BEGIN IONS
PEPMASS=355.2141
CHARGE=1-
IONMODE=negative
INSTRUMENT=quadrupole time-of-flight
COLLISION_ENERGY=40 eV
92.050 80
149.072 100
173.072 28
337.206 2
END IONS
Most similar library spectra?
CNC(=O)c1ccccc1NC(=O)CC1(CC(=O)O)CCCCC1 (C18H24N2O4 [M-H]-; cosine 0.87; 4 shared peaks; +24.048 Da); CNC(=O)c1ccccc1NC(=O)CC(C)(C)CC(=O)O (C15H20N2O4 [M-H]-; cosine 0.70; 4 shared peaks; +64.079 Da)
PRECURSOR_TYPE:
[M-H]-
Formula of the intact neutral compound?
C20H28N4O2
Key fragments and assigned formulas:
173.072 C10H9N2O-, 149.072 C8H9N2O-, 92.050 C6H6N-
Elucidated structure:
CNC(=O)c1ccccc1NC(=O)CCc1c(C)nn(CC(C)C)c1C
